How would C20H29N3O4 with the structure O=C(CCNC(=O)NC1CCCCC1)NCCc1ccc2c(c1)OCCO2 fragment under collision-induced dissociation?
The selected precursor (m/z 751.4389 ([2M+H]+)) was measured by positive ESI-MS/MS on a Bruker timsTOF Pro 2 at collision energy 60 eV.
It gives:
>30% at m/z 163.074; 251.140; 277.118.
5-30% at m/z 100.112; 222.116.
Ion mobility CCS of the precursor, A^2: 269.4
